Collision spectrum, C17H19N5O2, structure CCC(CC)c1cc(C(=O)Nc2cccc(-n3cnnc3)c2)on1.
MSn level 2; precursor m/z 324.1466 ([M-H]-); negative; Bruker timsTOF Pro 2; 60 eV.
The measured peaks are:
up to 5%: 114.036 154.053 141.046 [C9H5N2-]. 5 to 30%: 158.036 68.026 [C2H2N3-] 155.049 115.031 142.041 [C8H4N3-] 132.056 183.070. over 30%: 116.038 156.058.
Collision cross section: 189.0
